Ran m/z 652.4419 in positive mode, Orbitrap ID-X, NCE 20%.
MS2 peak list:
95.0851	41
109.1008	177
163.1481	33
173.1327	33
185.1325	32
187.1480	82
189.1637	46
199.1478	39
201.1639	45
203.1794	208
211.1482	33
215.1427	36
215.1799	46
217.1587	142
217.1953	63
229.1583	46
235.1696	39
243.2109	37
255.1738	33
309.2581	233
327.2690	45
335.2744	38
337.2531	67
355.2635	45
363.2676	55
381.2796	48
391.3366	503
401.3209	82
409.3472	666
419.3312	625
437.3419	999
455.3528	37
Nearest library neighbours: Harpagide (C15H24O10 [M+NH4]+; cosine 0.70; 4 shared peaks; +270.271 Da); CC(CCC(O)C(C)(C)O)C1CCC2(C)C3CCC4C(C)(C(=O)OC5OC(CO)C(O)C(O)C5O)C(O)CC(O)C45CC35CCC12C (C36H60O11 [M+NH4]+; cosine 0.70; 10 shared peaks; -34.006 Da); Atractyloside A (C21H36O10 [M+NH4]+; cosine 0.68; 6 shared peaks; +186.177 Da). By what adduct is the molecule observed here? [M+NH4]+. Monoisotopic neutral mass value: 634.4081. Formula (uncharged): C36H58O9. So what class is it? Lipids and lipid-like molecules > Steroids and steroid derivatives > Cucurbitacins. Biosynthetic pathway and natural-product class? Terpenoids / Triterpenoids. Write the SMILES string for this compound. CC(CC=CC(C)(C)O)C1CCC2(C)C3C(OC4OC(CO)C(O)C(O)C4O)C=C4C(CCC(O)C4(C)C)C3(C=O)CCC12C. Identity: Momordicoside L. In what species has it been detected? Momordica charantia.
